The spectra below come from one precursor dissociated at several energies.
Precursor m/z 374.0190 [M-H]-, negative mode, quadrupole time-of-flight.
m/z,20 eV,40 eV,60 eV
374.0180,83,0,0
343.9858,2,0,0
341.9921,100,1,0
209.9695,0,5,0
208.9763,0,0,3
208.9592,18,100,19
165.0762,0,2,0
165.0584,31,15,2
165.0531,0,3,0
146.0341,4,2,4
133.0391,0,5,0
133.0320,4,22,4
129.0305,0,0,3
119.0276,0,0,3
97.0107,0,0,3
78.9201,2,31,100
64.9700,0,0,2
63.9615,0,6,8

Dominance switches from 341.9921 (C12H13BrN3O2S-) to 78.9201 (Br-) across the collision energy range.
Major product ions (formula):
341.9921 C12H13BrN3O2S-; 165.0584 C6H13O3S-; 133.0320 C5H9O2S-; 78.9201 Br-
Give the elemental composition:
C13H18BrN3O3S
SMILES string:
COC(CS(=O)(=O)Nc1ncc2[nH]ccc2c1Br)C(C)C
